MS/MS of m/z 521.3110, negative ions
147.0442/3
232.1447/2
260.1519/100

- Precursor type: [2M-H]-
- Molecular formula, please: C13H19N5O
- Identify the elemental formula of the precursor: C26H37N10O2-
- Annotate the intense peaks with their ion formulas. 260.1519 C13H18N5O-
- Substructures: secondary amine; tertiary amine; piperidine; pyrazole; pyrimidine
- What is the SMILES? C1CCC(NC)CN1Cc1cc(=O)n2nccc2[nH]1
- MS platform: Bruker timsTOF Pro 2
- CE: stepped 20/40/60 eV
- CCS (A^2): 227.7
